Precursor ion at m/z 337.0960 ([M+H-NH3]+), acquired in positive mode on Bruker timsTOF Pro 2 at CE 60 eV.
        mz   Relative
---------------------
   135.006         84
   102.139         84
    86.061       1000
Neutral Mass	353.1142
Formula	C16H20ClN3O4
Rdbe	8
Groups	amide; alcohol; benzene ring; pyrrolidine; aryl chloride
Smiles	CC(=O)N1CC(O)CC1C(=O)NC(C)(C(N)=O)c1cccc(Cl)c1
Name	2-{[(2R,4S)-1-acetyl-4-hydroxypyrrolidin-2-yl]formamido}-2-(3-chlorophenyl)propanamide
